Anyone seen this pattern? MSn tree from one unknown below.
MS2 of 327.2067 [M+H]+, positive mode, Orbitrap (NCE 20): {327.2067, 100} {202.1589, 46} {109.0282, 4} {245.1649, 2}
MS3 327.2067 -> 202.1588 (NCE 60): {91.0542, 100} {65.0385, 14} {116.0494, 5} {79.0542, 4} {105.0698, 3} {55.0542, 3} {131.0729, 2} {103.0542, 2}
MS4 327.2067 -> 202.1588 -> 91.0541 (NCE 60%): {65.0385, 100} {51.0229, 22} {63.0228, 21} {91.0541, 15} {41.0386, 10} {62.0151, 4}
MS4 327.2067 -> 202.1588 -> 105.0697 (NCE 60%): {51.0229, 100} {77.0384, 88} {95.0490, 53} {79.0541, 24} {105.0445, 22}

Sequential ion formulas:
C20H27N2O2+ -(C6H7NO2)-> C14H20N+ -(C7H13N)-> C7H7+
C20H27N2O2+ -(C6H7NO2)-> C14H20N+ -(C6H11N)-> C8H9+
Provide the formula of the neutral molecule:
C20H26N2O2
Suggested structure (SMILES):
CCCCCCc1ccc(C(C)=NNC(=O)c2ccoc2C)cc1
Q: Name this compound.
N'-[1-(4-hexylphenyl)ethylidene]-2-methyl-3-furohydrazide
